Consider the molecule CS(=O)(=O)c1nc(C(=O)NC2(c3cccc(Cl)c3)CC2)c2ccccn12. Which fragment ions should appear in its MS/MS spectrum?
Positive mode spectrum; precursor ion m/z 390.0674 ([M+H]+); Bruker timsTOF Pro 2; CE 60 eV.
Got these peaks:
Mass:
78.986 90.035 104.038 105.046 115.055 116.038 116.062 117.045 131.062 144.033 145.040 223.018
Abund:
16 26 31 21 18 77 16 64 9 60 82 100
ion:
[CH3O2S+] - - - [C9H7+] [C7H4N2+] [C9H8+] [C7H5N2+] - - [C8H5N2O+] -
